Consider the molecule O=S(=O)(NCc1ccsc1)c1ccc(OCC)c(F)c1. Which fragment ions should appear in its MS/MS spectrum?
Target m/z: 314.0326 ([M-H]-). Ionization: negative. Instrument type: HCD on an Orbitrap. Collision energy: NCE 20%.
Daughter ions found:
64.9699 = 0.043
173.9686 = 0.081
203.0183 = 0.044
284.9937 = 0.033
314.0331 = 1.000
